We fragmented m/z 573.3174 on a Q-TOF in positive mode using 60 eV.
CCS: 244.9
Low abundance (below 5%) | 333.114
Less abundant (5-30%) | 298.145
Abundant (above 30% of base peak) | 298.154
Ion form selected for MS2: [2M+Na]+
Write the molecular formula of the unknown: C15H21N3O2
